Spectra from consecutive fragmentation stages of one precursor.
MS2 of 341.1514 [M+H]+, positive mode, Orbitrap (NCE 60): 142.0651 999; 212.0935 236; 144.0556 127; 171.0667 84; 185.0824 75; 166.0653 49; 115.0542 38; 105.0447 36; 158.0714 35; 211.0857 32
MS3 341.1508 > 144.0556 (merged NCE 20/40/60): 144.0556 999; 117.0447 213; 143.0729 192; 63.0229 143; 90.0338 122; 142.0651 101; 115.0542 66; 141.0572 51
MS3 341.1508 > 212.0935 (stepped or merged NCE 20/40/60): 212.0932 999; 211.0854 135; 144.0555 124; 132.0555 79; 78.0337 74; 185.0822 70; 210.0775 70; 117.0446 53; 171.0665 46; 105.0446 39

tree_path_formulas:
C20H17N6+ -(C9H7N)-> C11H10N5+
FORMULA: C20H16N6
SMILES: Cn1cc(-c2ccc3ncc(Cc4ccc5ncccc5c4)n3n2)cn1
NAME: NVP-BVU972
